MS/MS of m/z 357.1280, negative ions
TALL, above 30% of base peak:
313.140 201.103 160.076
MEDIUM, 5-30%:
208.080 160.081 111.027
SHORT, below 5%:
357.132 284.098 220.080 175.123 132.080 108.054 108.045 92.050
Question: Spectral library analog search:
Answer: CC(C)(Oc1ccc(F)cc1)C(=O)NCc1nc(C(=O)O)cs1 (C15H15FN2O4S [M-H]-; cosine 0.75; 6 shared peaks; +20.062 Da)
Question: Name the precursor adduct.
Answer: [M-H]-
Question: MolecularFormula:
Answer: C19H22N2O3S
Question: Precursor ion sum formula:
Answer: C19H21N2O3S-
Question: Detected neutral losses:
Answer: CO2 (carbon dioxide) to 313.140
Question: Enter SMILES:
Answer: CCN(Cc1cc(C(=O)O)sc1C)C1CCN(c2ccccc2)C1=O
Question: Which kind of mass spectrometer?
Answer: Bruker timsTOF Pro 2
Question: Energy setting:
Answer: 20 eV
Question: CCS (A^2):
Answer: 186.3
